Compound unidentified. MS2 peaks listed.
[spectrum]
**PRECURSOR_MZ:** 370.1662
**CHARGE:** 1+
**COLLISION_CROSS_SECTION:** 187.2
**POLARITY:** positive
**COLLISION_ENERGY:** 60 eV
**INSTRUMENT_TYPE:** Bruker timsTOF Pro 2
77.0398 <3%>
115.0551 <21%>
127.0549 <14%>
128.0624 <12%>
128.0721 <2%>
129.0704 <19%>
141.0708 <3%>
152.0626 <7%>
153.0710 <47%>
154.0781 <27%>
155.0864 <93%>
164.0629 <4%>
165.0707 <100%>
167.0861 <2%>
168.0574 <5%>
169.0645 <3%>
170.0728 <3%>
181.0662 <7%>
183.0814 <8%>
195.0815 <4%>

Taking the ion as [M+H]+, the neutral mass is 370.1662 - 1.0073 = 369.1589 Da.
How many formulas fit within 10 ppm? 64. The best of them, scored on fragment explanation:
C22H19N5O -0.1 ppm, 100%
C19H20FN5O2 -3.2 ppm, 100%
C21H23NO5 +3.5 ppm, 100%
Candidates C21H23NO5 and C22H19N5O share identical fragment coverage; final call C21H23NO5 (+3.5 ppm, RDBE 11).
Major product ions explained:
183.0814 C13H11O+, loss of C8H13NO4
181.0662 C13H9O+, loss of C8H15NO4
165.0707 C13H9+, loss of C8H15NO5
155.0864 C12H11+, loss of C9H13NO5
154.0781 C12H10+, loss of C9H14NO5
153.0710 C12H9+, loss of C9H15NO5
152.0626 C12H8+, loss of C9H16NO5
Likely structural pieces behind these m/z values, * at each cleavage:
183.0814 *COc1ccccc1-c1ccccc1
181.0662 *COc1ccccc1-c1ccccc1
155.0864 *c1ccccc1-c1ccccc1
154.0781 *c1ccccc1-c1ccccc1
Here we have 2-(2-{[1,1'-biphenyl]-2-yloxy}-N-(oxan-4-yl)acetamido)acetic acid, C21H23NO5, whose SMILES is O=C(O)CN(C(=O)COc1ccccc1-c1ccccc1)C1CCOCC1.
